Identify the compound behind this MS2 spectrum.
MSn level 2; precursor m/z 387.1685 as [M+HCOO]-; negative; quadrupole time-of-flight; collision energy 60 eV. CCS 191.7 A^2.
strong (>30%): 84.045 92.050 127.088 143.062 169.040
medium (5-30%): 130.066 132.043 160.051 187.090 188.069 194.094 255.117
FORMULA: C18H22N4O3
SMILES: COCc1c(C(=O)N2CC(C)C(C(N)=O)C2)cnn1-c1ccccc1
NAME: (3S,4S)-1-[5-(methoxymethyl)-1-phenyl-1H-pyrazole-4-carbonyl]-4-methylpyrrolidine-3-carboxamide
